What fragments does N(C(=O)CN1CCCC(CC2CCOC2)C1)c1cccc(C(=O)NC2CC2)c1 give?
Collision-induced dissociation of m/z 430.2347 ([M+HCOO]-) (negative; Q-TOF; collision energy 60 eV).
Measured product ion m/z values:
{92.051, 39} [C6H6N-]  {118.030, 4} [C7H4NO-]  {145.038, 3}  {145.041, 5} [C8H5N2O-]  {148.059, 4}  {148.087, 2} [C8H10N3-]  {175.087, 100} [C10H11N2O-]  {201.067, 14} [C11H9N2O2-]  {215.081, 6} [C12H11N2O2-]  {271.180, 19} [C17H23N2O-]  {301.189, 4} [C18H25N2O2-]  {384.227, 30} [C22H30N3O3-]
CCS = 206.5
